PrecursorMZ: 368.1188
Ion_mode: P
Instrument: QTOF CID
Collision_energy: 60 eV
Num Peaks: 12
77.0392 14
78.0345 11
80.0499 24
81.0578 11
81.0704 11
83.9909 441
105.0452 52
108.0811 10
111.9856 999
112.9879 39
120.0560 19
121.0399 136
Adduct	[M+H]+
Formula	C18H17N5O2S
Smiles	n1cccc(-c2noc(C34CCCC3CN(C(=O)c3ccsn3)C4)n2)c1
Name	3-{5-[(3aS,6aS)-2-(1,2-thiazole-3-carbonyl)-octahydrocyclopenta[c]pyrrol-3a-yl]-1,2,4-oxadiazol-3-yl}pyridine
